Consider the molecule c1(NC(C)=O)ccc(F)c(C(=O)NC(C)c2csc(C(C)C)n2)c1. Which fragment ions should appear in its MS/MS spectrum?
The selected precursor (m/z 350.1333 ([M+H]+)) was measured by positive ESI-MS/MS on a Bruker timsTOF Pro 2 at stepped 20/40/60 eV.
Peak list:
> peak 154.069 100 = C8H12NS+
> peak 139.045 26 = C7H9NS+
> peak 138.038 14 = C7H8NS+
> peak 350.134 7 = C17H21FN3O2S+
> peak 85.011 6
> peak 156.065 5
> peak 180.046 3 = C9H7FNO2+
> peak 140.045 3
> peak 197.073 3 = C9H10FN2O2+
> peak 112.022 3 = C5H6NS+
CCS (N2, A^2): 183.2
